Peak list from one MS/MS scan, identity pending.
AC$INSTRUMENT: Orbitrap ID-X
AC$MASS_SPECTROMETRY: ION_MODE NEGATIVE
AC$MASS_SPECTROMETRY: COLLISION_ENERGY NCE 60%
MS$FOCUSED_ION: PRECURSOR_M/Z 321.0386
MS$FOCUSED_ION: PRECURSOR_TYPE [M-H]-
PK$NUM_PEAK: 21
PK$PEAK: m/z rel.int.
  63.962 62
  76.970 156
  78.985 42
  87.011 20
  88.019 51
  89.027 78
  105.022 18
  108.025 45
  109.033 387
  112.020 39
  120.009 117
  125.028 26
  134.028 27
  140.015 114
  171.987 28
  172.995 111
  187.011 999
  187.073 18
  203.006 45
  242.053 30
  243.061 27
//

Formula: C11H15FN2O4S2
Smiles: C1CCN(S(=O)(=O)c2ccc(NS(C)(=O)=O)cc2F)C1
